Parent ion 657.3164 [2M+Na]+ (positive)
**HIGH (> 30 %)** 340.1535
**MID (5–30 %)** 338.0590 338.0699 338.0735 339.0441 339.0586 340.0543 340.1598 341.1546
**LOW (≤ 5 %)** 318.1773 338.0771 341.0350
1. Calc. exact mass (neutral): 317.1652
2. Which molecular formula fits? C16H20FN5O
3. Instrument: Bruker timsTOF Pro 2
4. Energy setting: 20 eV
5. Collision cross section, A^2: 242.6
